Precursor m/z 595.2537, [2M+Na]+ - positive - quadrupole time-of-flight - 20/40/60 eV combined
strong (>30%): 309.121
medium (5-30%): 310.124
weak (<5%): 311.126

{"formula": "C16H18N2O3", "fragments": "309.121 C16H18N2NaO3+", "rdbe": "9"}
